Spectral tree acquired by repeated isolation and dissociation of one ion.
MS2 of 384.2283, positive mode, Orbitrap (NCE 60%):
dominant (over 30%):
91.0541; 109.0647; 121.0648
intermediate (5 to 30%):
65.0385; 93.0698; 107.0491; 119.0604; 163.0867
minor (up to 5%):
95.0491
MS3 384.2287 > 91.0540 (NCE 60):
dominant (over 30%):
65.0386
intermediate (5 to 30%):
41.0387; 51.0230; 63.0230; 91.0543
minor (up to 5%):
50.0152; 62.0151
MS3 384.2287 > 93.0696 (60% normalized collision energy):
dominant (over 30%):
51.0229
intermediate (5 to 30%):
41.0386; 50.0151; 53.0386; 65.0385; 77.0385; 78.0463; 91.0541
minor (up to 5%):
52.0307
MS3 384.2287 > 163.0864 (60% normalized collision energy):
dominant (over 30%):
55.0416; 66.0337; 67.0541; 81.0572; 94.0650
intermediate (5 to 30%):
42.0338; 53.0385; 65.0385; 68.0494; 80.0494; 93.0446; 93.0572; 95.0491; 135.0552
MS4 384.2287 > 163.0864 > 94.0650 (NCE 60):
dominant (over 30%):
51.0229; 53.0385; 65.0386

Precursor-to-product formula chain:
C22H30N3O3+ -(C15H23N3O3)-> C7H7+
C22H30N3O3+ -(C15H21N3O3)-> C7H9+
C22H30N3O3+ -(C13H19NO2)-> C9H11N2O+ -(C3H3NO)-> C6H8N+
- Adduct: [M+H]+
- Write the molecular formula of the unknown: C22H29N3O3
- Report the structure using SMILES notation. COc1ccccc1CN(CC1CCCO1)C(=O)c1c2c(nn1C)CCCC2
